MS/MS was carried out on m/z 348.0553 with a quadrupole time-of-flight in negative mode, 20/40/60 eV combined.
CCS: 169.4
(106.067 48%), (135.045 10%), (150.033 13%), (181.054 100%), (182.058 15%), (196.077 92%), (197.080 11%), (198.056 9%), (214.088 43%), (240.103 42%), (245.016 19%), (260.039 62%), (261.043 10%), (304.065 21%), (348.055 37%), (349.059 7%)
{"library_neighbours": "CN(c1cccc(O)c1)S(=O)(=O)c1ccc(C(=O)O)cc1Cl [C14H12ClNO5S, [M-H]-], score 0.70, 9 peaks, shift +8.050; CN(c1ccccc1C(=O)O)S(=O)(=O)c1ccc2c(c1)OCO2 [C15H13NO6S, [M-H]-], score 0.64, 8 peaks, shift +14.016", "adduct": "[M-H]-", "candidate_formulas": "C12H11F4N5OS (+1.5 ppm), C16H15NO6S (+1.6 ppm), C11H15F4NO5S (+5.4 ppm), C14H14F3NO4S (+8.6 ppm); 104 CHNOPSFCl formulas within 10 ppm", "formula": "C16H15NO6S", "fragments": "304.065 C15H14NO4S-; 260.039 C13H10NO3S-; 106.067 C7H8N-", "groups": "carboxylic acid, aniline nitrogen, sulfonamide, benzene ring", "smiles": "O1CCOc2c1cccc2S(=O)(=O)N(C)c1ccccc1C(=O)O"}
